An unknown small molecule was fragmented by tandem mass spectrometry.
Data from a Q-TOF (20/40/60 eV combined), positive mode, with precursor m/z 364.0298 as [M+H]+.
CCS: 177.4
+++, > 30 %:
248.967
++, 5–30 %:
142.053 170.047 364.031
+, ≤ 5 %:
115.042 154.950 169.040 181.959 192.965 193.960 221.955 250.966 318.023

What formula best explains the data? C15H14BrN3O3
In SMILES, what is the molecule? O=C(O)C1CCCN1C(=O)c1cnn(-c2cccc(Br)c2)c1
